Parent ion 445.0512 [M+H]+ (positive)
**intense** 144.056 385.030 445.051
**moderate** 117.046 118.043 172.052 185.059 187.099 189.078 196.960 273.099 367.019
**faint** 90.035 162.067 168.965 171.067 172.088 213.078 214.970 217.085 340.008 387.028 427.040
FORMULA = C19H17BrN4O4
SMILES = c1(Br)ccc(OC(CNC(=O)c2cccc(-n3cccn3)n2)C(=O)OC)cc1
INSTRUMENT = Bruker timsTOF Pro 2
COLLISION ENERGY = 20/40/60 eV combined
CCS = 192.3
